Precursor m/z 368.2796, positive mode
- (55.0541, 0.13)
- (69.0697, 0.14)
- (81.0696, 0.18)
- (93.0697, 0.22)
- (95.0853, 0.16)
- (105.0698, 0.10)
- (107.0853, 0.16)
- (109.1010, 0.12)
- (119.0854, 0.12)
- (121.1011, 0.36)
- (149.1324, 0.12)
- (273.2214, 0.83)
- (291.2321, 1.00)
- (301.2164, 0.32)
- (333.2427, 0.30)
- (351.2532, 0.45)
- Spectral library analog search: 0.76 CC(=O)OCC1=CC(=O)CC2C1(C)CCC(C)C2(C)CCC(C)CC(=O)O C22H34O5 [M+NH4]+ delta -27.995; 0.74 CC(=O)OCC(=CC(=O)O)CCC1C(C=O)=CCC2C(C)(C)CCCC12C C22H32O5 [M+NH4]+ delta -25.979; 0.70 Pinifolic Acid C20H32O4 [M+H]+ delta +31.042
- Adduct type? [M+NH4]+
- Candidate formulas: C21H34O4 (+0.2 ppm), C12H28F2N10 (-2.5 ppm), C16H35ClN4O2 (+2.6 ppm), C18H35FO5 (-3.1 ppm), C22H35FS (+4.1 ppm); 10 CHNOPSFCl formulas within 5 ppm
- Chemical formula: C21H34O4
- Neutral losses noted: H3N (ammonia from the adduct) to 351.2532
- Give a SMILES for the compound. C=C1CCC2C(C)(C(=O)OC)CCCC2(C)C1CCC(C)CC(=O)O
- Proposed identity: 1-Naphthalenepentanoic acid, decahydro-5-(methoxycarbonyl)-beta,5,8a-trimethyl-2-methylene-
- Occurrence, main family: Pinaceae
- Instrument: Orbitrap ID-X
- Energy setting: merged NCE 15/20/60
